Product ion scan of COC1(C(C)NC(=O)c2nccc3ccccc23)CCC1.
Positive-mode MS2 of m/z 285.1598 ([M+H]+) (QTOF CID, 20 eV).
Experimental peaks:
strong (>30%): 128.0500 [C9H6N+] 253.1345 [C16H17N2O+]
medium (5-30%): 81.0706 [C6H9+] 155.0609 [C10H7N2+] 156.0449 [C10H6NO+] 173.0713 [C10H9N2O+] 225.1394 [C15H17N2+] 235.1237 [C16H15N2+]
weak (<5%): 285.1605 [C17H21N2O2+]
